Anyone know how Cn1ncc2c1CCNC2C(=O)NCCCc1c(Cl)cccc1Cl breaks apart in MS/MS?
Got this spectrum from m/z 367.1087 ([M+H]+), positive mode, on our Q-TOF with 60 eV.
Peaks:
strong (>30%): 136.087 [C7H10N3+] 109.076 [C6H9N2+]
medium (5-30%): 158.977 [C7H5Cl2+]
weak (<5%): 107.061 [C6H7N2+] 82.066 [C5H8N+]
